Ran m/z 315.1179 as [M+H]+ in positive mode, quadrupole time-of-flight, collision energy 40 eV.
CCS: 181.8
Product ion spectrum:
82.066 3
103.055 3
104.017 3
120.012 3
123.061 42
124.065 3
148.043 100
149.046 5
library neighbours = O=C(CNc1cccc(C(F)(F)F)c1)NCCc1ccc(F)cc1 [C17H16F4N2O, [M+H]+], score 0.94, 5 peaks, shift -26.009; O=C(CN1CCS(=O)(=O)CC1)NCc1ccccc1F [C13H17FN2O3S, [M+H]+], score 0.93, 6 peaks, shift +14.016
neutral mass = 314.1100
formula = C14H19FN2O3S
smiles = Cc1ccc(CNC(=O)CN2CCS(=O)(=O)CC2)cc1F
name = 2-(1,1-dioxo-1lambda6-thiomorpholin-4-yl)-N-[(3-fluoro-4-methylphenyl)methyl]acetamide
